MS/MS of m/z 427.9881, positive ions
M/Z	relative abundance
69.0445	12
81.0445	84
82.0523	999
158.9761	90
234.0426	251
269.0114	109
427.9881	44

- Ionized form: [M+H]+
- Write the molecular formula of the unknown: C18H13Cl4N3O
- Precursor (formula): C18H14Cl4N3O+
- Which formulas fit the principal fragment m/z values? 269.0114 C11H9Cl2N3O+; 234.0426 C11H9ClN3O+; 82.0523 C4H6N2+
- Tentative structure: Clc1ccc(CON=C(Cn2ccnc2)c2ccc(Cl)cc2Cl)c(Cl)c1
- Give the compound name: oxiconazole
- Instrument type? Orbitrap ID-X
- Collision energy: NCE 30
